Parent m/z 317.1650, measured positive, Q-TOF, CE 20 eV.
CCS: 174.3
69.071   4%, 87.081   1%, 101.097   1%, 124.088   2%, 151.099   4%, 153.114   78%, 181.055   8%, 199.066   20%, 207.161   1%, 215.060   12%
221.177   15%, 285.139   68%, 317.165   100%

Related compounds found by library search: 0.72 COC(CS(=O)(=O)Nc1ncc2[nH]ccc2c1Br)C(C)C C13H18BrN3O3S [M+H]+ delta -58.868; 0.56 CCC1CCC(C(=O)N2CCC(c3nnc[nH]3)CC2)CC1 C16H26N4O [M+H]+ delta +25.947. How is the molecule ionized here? [M+H]+. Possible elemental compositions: C13H24N4O3S (+2.6 ppm), C11H26F2N4S2 (+3.3 ppm), C15H25ClN2O3 (+7.4 ppm); 33 CHNOPSFCl formulas within 10 ppm. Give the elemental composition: C13H24N4O3S. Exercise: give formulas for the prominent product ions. 285.139 C12H21N4O2S+; 215.060 C7H11N4O2S+; 199.066 C7H11N4OS+; 181.055 C7H9N4S+; 153.114 C7H13N4+; 151.099 C7H11N4+; 69.071 C5H9+. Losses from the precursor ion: CH4O (methanol) to 285.139. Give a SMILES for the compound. COC(CS(=O)(=O)N1CCCC(c2nnc[nH]2)C1)C(C)C.
